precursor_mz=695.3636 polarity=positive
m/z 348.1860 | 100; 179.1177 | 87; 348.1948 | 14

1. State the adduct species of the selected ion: [2M+H]+
2. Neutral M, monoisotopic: 347.1780
3. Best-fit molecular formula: C17H25N5OS
4. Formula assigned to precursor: C34H51N10O2S2+
5. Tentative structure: CCC(CC)n1ncc(C(=O)NC2CCc3nc(N)sc3C2)c1C
6. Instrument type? Bruker timsTOF Pro 2
7. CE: 40 eV
8. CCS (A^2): 279.6
